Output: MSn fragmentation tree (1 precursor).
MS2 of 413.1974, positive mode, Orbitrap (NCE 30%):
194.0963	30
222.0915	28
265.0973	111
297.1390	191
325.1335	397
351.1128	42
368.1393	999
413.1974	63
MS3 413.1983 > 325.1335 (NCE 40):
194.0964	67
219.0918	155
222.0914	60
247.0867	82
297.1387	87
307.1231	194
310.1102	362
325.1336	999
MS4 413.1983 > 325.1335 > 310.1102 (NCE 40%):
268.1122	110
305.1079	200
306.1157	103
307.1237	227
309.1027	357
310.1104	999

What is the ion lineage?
C25H25N4O2+ -(C3H8N2O)-> C22H17N2O+ -(CH3)-> C21H14N2O+
- Precursor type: [M+H]+
- Which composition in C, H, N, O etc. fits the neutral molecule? C25H24N4O2
- Enter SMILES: CN(C)Cc1cccc(N=C(c2ccccc2)c2c(O)[nH]c3cc(C(N)=O)ccc23)c1
